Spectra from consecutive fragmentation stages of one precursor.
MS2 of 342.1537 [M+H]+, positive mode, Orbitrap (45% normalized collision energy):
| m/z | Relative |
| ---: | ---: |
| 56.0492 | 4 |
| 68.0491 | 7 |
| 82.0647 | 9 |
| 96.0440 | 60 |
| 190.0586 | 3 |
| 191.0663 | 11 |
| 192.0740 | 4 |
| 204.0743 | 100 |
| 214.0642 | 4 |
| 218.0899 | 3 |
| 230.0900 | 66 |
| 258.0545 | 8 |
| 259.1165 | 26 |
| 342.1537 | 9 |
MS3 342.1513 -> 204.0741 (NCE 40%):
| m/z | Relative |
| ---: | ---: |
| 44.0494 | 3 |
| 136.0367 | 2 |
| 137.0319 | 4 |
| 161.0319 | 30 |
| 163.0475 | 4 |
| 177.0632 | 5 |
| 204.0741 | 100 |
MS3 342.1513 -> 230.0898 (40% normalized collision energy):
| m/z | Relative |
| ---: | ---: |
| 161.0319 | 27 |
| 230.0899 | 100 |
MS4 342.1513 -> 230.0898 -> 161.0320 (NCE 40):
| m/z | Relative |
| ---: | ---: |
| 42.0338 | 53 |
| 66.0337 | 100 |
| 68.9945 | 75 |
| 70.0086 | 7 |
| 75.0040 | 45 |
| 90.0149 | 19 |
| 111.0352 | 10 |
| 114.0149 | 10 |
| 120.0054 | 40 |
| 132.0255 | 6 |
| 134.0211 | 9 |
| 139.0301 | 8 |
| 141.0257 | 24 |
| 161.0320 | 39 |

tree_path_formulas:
C15H19F3N5O+ -(C7H10N2O)-> C8H9F3N3+
C15H19F3N5O+ -(C5H8N2O)-> C10H11F3N3+ -(C4H7N)-> C6H4F3N2+
Q: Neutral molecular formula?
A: C15H18F3N5O
Q: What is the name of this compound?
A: 2-methyl-4-{4-[(3-methyl-1,2-oxazol-5-yl)methyl]piperazin-1-yl}-6-(trifluoromethyl)pyrimidine
Q: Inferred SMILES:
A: Cc1cc(CN2CCN(c3cc(C(F)(F)F)nc(C)n3)CC2)on1
